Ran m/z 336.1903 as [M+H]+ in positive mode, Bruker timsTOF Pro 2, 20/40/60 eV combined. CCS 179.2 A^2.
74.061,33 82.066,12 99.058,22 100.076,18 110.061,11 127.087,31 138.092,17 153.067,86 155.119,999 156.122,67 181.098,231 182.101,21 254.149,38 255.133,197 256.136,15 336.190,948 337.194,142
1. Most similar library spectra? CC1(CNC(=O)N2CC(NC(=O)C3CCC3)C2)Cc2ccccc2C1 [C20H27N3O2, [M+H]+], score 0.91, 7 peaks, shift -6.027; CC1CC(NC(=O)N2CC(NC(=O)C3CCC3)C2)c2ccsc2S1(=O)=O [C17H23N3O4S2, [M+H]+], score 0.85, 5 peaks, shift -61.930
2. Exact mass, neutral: 335.1821
3. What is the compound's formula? C15H24F3N3O2
4. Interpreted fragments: 254.149 C10H19F3N3O+, 181.098 C9H13N2O2+, 155.119 C8H15N2O+, 153.067 C7H9N2O2+, 127.087 C6H11N2O+
5. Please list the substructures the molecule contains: amide, urea, trifluoromethyl
6. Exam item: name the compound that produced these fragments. 3-cyclobutaneamido-N-(1,1,1-trifluoro-3-methylpentan-2-yl)azetidine-1-carboxamide
7. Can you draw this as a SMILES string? CCC(C)C(NC(=O)N1CC(NC(=O)C2CCC2)C1)C(F)(F)F
